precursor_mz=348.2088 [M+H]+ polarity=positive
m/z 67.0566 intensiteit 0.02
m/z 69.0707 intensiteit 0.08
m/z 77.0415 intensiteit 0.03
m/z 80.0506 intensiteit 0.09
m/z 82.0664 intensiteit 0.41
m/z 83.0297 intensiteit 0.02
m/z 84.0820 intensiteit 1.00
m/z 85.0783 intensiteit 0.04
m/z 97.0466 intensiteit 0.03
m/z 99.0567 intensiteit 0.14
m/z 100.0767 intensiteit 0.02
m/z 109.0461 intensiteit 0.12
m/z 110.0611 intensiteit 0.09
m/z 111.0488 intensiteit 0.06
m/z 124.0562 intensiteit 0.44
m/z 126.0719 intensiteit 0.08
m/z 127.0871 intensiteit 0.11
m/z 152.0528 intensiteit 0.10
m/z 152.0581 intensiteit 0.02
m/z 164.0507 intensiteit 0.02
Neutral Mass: 347.2009
Formula: C19H26FN3O2
Smiles: CC(C)=CCN1CCC(NC(=O)C(=O)Nc2ccc(C)c(F)c2)CC1
Instrument: Bruker timsTOF Pro 2
Collision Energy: 60 eV
Ccs: 193.9
